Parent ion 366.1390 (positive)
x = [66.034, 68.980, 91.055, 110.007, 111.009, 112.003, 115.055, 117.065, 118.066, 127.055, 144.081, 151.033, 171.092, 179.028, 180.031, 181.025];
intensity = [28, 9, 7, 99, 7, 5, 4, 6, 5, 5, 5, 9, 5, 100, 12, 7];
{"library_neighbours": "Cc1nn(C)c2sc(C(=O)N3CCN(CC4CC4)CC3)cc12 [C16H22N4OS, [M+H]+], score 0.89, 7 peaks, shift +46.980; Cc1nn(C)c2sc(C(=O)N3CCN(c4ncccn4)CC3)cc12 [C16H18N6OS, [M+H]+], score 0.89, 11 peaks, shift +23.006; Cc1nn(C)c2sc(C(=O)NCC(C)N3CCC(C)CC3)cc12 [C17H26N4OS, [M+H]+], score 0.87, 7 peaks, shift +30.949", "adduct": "[M+H]+", "neutral_mass": "365.1310", "formula": "C19H19N5OS", "fragments": "179.028 C8H7N2OS+; 171.092 C11H11N2+; 151.033 C7H7N2S+; 91.055 C7H7+; 66.034 C4H4N+", "diagnostic_ions": "91.055 = benzyl/tropylium", "smiles": "Cc1nn(C)c2sc(C(=O)NCc3ccccc3Cn3cccn3)cc12", "name": "1,3-dimethyl-N-({2-[(1H-pyrazol-1-yl)methyl]phenyl}methyl)-1H-thieno[2,3-c]pyrazole-5-carboxamide", "instrument": "Bruker timsTOF Pro 2", "collision_energy": "60 eV", "ccs": "189.4"}
